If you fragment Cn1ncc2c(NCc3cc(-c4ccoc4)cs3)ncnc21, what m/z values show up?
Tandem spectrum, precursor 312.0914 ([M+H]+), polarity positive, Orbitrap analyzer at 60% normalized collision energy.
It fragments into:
SHORT [up to 5%]: [162.0774 [C7H8N5+]]
MEDIUM [5 to 30%]: [91.0539]
TALL [over 30%]: [135.0261 [C8H7S+]	163.0212 [C9H7OS+]	134.0183 [C8H6S+]]
